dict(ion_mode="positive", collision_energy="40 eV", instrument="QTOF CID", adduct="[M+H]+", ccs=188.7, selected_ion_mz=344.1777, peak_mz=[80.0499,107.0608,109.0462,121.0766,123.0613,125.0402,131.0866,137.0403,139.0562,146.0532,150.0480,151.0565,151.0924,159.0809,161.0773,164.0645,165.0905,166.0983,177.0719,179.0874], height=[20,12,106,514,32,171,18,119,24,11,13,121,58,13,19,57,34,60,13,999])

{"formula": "C19H22FN3O2", "diagnostic_ions": "109.0462 = fluorobenzyl", "groups": "urea; benzene ring; pyridine; aryl fluoride", "smiles": "CN(Cc1ccncc1)C(=O)NC1CC(C)(C)Oc2cc(F)ccc21"}
